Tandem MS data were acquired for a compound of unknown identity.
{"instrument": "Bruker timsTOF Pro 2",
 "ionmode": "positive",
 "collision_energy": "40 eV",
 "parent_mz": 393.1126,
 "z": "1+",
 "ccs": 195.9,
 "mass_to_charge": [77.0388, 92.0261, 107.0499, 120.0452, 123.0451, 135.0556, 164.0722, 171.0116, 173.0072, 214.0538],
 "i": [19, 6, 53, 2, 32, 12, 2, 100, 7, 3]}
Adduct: [M+H]+
Formula: C18H20N2O6S
Smiles: COC(=O)c1ccc(NC(=O)CN(C)S(=O)(=O)c2ccc(OC)cc2)cc1
